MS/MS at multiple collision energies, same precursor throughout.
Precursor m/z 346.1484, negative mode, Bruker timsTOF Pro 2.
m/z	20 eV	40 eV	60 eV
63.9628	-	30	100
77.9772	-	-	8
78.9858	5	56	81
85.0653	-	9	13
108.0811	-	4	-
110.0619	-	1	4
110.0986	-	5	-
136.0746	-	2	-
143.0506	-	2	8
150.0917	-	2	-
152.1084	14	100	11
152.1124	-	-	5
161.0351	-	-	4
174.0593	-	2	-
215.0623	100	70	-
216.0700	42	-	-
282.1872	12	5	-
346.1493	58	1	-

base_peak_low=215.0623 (C9H13NO3S-); base_peak_high=63.9628 (O2S-)
1. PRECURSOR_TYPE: [M-H]-
2. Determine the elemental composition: C19H25NO3S
3. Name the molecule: N-(dicyclopropylmethyl)-2-(1,2,3,4-tetrahydronaphthalene-1-sulfonyl)acetamide
4. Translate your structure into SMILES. O=C(CS(=O)(=O)C1CCCc2ccccc21)NC(C1CC1)C1CC1
